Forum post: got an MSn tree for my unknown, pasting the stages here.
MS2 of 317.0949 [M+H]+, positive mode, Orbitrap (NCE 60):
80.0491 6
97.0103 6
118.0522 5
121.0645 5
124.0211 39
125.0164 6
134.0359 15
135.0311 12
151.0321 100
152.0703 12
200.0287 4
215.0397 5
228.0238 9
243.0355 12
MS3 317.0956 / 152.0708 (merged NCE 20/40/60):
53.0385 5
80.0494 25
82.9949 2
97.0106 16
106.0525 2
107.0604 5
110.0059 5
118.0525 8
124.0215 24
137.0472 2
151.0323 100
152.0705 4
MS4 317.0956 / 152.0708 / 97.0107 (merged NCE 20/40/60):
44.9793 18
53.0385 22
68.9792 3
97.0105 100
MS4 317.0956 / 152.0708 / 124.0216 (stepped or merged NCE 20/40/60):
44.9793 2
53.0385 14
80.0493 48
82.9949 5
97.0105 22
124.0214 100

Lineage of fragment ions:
C16H17N2O3S+, minus C8H7NOS gives C8H10NO2+
{"formula": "C16H16N2O3S", "smiles": "c1(C2CC(c3ccsc3)=NN2C(C)=O)ccc(OC)c(O)c1"}
